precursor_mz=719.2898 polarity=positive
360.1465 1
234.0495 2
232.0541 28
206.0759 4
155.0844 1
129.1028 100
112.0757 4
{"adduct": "[2M+H]+", "formula": "C17H21N5O2S", "smiles": "Cc1cc(C)cc(-c2nnc(NC(=O)NC3CCC(=O)N(C)C3)s2)c1", "name": "3-[5-(3,5-dimethylphenyl)-1,3,4-thiadiazol-2-yl]-1-(1-methyl-6-oxopiperidin-3-yl)urea", "instrument": "Bruker timsTOF Pro 2", "collision_energy": "40 eV", "ccs": "281.0"}
